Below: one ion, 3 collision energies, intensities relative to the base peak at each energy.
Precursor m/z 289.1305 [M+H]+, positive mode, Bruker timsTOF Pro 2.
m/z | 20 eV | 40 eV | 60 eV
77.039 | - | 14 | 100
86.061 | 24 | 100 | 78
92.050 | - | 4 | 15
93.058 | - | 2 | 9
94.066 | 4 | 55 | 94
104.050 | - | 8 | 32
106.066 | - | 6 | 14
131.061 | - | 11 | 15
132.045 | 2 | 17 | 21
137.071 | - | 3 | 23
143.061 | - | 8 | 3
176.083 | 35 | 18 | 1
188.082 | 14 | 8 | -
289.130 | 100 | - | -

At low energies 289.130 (C14H17N4O3+) dominates the spectrum; 77.039 (C6H5+) does so at high energies.
FRAGMENTS: 188.082 C10H10N3O+, 176.083 C9H10N3O+, 137.071 C7H9N2O+, 132.045 C8H6NO+, 106.066 C7H8N+, 104.050 C7H6N+, 94.066 C6H8N+, 92.050 C6H6N+
FORMULA: C14H16N4O3
SMILES: O=C(Cc1noc(C2CNCCO2)n1)Nc1ccccc1
NAME: 2-{5-[(2R)-morpholin-2-yl]-1,2,4-oxadiazol-3-yl}-N-phenylacetamide
